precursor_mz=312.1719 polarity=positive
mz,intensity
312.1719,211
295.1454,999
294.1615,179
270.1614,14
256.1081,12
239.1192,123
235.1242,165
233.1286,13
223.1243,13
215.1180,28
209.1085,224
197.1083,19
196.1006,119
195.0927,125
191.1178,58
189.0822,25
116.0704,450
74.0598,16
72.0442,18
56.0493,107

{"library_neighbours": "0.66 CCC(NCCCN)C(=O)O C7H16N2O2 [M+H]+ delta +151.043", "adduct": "[M+H]+", "formula": "C15H22FN3O3", "fragments": "295.1454 C15H20FN2O3+; 294.1615 C15H21FN3O2+; 239.1192 C12H16FN2O2+; 235.1242 C13H16FN2O+; 209.1085 C11H14FN2O+; 196.1006 C10H13FN2O+; 195.0927 C10H12FN2O+; 116.0704 C5H10NO2+", "groups": "amide, alcohol, primary amine, aniline nitrogen, benzene ring, morpholine, aryl fluoride", "smiles": "CC(=O)N(CC(O)CN)c1ccc(N2CCOCC2)c(F)c1", "name": "BL6BV7F8EG", "instrument": "Orbitrap ID-X", "collision_energy": "30% (normalized)"}
